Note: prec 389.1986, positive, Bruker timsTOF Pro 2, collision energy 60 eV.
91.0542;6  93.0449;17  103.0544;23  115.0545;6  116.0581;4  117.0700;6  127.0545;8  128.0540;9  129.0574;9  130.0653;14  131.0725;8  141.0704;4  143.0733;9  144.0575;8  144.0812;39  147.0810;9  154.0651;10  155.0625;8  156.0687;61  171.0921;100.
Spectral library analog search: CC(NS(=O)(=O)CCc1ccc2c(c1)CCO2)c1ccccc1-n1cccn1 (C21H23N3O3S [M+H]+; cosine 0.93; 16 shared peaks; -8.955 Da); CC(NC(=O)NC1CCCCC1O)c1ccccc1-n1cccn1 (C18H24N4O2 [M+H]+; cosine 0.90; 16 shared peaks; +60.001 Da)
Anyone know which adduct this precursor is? [M+H]+
exact_mass_neutral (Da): 388.1899
Neutral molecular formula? C23H24N4O2
Main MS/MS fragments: 171.0921 C11H11N2+; 156.0687 C10H8N2+; 144.0812 C10H10N+; 103.0544 C8H7+; 93.0449 C5H5N2+
Enter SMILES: CC(NC(=O)N1CC=C(c2ccc(O)cc2)CC1)c1ccccc1-n1cccn1
